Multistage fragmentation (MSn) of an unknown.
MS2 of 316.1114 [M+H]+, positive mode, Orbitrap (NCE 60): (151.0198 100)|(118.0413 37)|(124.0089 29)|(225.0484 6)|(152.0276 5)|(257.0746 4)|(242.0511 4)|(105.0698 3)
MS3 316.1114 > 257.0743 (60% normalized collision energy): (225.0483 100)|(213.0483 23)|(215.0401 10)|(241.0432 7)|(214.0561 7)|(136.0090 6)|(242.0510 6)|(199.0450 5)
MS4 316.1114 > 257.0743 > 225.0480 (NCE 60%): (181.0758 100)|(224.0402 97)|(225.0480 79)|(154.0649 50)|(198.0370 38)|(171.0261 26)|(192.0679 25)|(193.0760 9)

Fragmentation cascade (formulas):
C16H18N3O2S+ -(C2H5NO)-> C14H13N2OS+ -(CH4O)-> C13H9N2S+
Question: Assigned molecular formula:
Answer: C16H17N3O2S
Question: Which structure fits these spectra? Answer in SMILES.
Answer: COc1ccccc1C(CNc1ncnc2ccsc12)OC
